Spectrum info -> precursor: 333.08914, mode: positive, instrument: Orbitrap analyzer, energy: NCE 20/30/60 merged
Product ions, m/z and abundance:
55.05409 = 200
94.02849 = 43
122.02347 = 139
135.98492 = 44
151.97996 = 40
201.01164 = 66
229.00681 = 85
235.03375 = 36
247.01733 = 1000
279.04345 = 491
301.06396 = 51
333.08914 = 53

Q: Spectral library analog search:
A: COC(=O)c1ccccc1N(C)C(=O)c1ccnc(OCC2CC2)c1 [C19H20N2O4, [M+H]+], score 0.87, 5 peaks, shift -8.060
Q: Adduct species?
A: [M+H]+
Q: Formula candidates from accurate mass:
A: C9H13FN8O3S (+1.0 ppm), C14H18FO6P (-1.9 ppm), C12H9F5N6 (+2.9 ppm), C16H16N2O4S (-3.7 ppm), C12H12N8O2S (+4.4 ppm); 42 CHNOPSFCl formulas within 5 ppm
Q: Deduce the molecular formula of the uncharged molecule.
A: C16H16N2O4S
Q: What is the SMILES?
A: s1ccc(C(=O)OC)c1NC(=O)c1ccnc(OCC2CC2)c1
